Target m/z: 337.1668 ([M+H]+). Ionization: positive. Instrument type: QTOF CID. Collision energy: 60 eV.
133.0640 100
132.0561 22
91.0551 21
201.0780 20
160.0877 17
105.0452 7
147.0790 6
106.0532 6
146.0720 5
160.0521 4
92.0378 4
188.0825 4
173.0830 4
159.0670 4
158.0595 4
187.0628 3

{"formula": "C19H20N4O2", "precursor_ion": "C19H21N4O2+", "fragments": "133.0640 C9H9O+, 132.0561 C7H6N3+, 91.0551 C7H7+", "diagnostic_ions": "91.0551 = benzyl/tropylium", "smiles": "COc1ccccc1CN(C(=O)c1cnc2c(c1)ncn2C)C1CC1", "name": "N-cyclopropyl-N-[(2-methoxyphenyl)methyl]-3-methyl-3H-imidazo[4,5-b]pyridine-6-carboxamide"}
